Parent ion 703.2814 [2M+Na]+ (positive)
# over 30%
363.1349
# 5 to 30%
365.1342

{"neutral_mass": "340.1457", "formula": "C16H24N2O4S", "fragments": "363.1349 C16H24N2NaO4S+", "instrument": "Bruker timsTOF Pro 2", "collision_energy": "20/40/60 eV combined", "ccs": "245.7"}
